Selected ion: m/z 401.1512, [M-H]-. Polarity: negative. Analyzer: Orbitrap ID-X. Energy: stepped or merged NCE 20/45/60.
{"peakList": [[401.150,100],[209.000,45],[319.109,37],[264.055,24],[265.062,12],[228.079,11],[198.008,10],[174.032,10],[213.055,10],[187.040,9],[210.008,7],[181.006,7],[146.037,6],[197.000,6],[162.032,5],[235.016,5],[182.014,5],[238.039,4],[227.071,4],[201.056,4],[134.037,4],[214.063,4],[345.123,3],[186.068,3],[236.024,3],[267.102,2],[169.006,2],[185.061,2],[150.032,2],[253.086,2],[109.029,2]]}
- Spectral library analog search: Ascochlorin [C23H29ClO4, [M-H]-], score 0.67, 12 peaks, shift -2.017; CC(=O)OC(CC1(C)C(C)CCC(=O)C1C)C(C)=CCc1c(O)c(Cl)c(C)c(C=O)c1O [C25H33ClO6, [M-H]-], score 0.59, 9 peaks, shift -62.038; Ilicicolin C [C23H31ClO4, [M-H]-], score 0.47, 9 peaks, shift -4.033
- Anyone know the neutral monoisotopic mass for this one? 402.1598
- Possible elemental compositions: C22H24F2N2OS (+1.8 ppm), C16H32ClO7P (+2.6 ppm), C23H27ClO4 (-3.3 ppm), C15H28ClFN2O7 (+3.9 ppm); 66 CHNOPSFCl formulas within 5 ppm
- Molecular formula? C23H27ClO4
- Label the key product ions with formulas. 319.109 C18H20ClO3-; 265.062 C14H14ClO3-; 264.055 C14H13ClO3-
- What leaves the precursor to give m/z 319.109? C5H6O
